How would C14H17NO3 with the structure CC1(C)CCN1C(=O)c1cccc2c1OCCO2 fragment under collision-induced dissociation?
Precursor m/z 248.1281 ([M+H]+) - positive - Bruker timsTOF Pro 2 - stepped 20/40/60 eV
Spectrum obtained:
163.039 100 C9H7O3+
107.013 19 C6H3O2+
248.129 14 C14H18NO3+
192.066 7 C10H10NO3+
180.066 5 C9H10NO3+
77.039 5 C6H5+
107.049 4 C7H7O+
135.044 3 C8H7O2+
79.054 3 C6H7+
137.060 2 C8H9O2+
Ion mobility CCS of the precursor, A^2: 155.2
